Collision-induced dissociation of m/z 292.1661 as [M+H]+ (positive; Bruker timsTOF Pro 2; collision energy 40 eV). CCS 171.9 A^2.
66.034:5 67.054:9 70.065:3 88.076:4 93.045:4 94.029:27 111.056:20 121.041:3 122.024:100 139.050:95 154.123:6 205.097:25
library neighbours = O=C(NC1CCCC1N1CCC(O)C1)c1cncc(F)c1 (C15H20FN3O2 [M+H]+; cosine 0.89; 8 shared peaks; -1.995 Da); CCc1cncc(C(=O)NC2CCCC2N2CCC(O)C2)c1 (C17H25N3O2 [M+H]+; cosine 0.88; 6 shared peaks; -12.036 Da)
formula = C15H21N3O3
smiles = C1CC(O)CN1C1CCCC1NC(=O)c1cc[nH]c(=O)c1
